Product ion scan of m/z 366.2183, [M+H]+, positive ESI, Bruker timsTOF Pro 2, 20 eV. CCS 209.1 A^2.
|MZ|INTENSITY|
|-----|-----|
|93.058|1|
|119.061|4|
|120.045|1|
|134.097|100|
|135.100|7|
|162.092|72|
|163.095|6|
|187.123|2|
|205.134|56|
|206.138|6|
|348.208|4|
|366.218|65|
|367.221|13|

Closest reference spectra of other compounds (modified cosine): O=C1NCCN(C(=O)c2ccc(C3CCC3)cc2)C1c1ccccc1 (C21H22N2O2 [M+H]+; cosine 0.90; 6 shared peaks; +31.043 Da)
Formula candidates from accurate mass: C13H29FN7O2P (+1.6 ppm), C22H27N3O2 (+1.9 ppm), C21H32ClNO2 (-3.1 ppm), C19H28F5N (-8.7 ppm); 35 CHNOPSFCl formulas within 10 ppm
Which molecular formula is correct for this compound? C22H27N3O2
Annotate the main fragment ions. 348.208 C22H26N3O+, 205.134 C12H17N2O+, 162.092 C10H12NO+, 134.097 C9H12N+, 119.061 C7H7N2+
Which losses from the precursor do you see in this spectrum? H2O (water) to 348.208
Sum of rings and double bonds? 11
Compound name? N-cyclopentyl-4-[2-(pyridin-2-yl)pentanamido]benzamide
Report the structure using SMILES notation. C(=O)(NC1CCCC1)c1ccc(NC(=O)C(CCC)c2ccccn2)cc1
